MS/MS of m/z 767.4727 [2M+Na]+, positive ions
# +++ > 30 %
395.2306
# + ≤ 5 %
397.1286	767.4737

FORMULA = C22H32N2O3
PRECURSOR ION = C44H64N4NaO6+
FRAGMENTS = 395.2306 C22H32N2NaO3+
INSTRUMENT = Bruker timsTOF Pro 2
COLLISION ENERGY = stepped 20/40/60 eV
CCS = 269.9
